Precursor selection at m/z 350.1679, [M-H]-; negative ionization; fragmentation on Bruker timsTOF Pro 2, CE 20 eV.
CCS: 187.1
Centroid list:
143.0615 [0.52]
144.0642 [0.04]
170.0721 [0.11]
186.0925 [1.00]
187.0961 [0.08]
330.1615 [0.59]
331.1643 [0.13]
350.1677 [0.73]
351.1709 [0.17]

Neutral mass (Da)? 351.1747. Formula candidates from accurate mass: C13H24ClF2N7 (+0.6 ppm), C21H22FN3O (+1.4 ppm), C13H26FN5O3S (+3.2 ppm), C17H28ClF2NO2 (-7.1 ppm), C15H27ClFN3O3 (+7.6 ppm); 41 CHNOPSFCl formulas within 10 ppm. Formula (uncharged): C21H22FN3O. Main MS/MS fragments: 330.1615 C21H20N3O-; 186.0925 C12H12NO-; 143.0615 C9H7N2-. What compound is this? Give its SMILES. CC(NC(=O)C1(c2ccccc2F)CCCC1)c1nc2ccccc2[nH]1.
